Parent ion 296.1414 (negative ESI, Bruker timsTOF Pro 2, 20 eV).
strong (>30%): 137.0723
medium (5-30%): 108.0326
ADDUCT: [M-H]-
FORMULA: C17H19N3O2
PRECURSOR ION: C17H18N3O2-
RDBE: 10
GROUPS: urea; benzene ring; pyridine
SMILES: CCn1cc(NC(=O)NC2Cc3ccccc3C2)ccc1=O
